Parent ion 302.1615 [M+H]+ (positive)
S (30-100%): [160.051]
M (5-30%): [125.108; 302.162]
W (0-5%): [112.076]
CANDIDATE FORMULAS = C15H19N5O2 (+1.2 ppm), C13H24N3O3P (-4.3 ppm), C14H23NO6 (+5.6 ppm), C8H24N5O5P (+9.0 ppm), C13H18F3N5 (+9.3 ppm); 22 CHNOPSFCl formulas within 10 ppm
FORMULA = C15H19N5O2
PRECURSOR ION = C15H20N5O2+
FRAGMENTS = 160.051 C8H6N3O+, 125.108 C7H13N2+, 112.076 C6H10NO+
GROUPS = amide; lactam; pyrazole; pyrimidine
SMILES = Cc1ccn2ncc(C(=O)N(C)CCN3CCCC3=O)c2n1
NAME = N,5-dimethyl-N-[2-(2-oxopyrrolidin-1-yl)ethyl]pyrazolo[1,5-a]pyrimidine-3-carboxamide
INSTRUMENT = Bruker timsTOF Pro 2
COLLISION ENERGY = 20 eV
CCS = 164.4
